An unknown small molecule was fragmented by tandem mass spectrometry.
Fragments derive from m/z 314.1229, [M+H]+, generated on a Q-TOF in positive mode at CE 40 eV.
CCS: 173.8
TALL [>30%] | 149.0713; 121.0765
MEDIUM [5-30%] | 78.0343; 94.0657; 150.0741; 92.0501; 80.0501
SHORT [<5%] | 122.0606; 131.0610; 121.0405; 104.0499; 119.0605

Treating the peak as [M+H]+ leaves a neutral of 314.1229 - 1.0073 = 313.1156 Da.
Formula: C13H14F3N5O, +1.8 ppm, RDBE 8 (one of 37 candidates at 10 ppm).
Which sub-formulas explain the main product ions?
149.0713 C8H9N2O+, loss of C5H6F3N3
121.0765 C7H9N2+, loss of C6H6F3N3O
121.0405 C6H5N2O+, loss of C7H10F3N3
119.0605 C7H7N2+, loss of C6H8F3N3O
104.0499 C7H6N+, loss of C6H9F3N4O
78.0343 C5H4N+, loss of C8H11F3N4O
Bond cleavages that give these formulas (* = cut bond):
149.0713 *C(=O)c1cccnc1N(C)C
121.0765 *c1cccnc1N(C)C
121.0405 *NC(=O)c1cccnc1*
119.0605 *c1cccnc1N(C)C
Output: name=2-(dimethylamino)-N-[1-(2,2,2-trifluoroethyl)-1H-pyrazol-4-yl]pyridine-3-carboxamide; formula=C13H14F3N5O; smiles=CN(C)c1ncccc1C(=O)Nc1cnn(CC(F)(F)F)c1
